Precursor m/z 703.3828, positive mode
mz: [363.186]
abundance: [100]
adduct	[2M+Na]+
formula	C18H26F2N2O2
precursor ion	C36H52F4N4NaO4+
instrument	Bruker timsTOF Pro 2
collision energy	40 eV
ccs	263.2
